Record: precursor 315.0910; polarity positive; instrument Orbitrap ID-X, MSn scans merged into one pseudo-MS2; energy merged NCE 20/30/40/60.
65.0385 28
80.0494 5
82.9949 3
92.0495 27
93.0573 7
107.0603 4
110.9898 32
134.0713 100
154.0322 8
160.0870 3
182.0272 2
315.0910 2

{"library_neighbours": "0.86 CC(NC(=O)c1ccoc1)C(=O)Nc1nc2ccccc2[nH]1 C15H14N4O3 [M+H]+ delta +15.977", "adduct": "[M+H]+", "formula": "C15H14N4O2S", "fragments": "160.0870 C9H10N3+; 154.0322 C7H8NOS+; 134.0713 C7H8N3+; 110.9898 C5H3OS+; 82.9949 C4H3S+", "smiles": "CC(NC(=O)c1ccsc1)C(=O)Nc1nc2ccccc2[nH]1", "name": "N-(1H-1,3-BENZODIAZOL-2-YL)-2-[(THIOPHEN-3-YL)FORMAMIDO]PROPANAMIDE"}
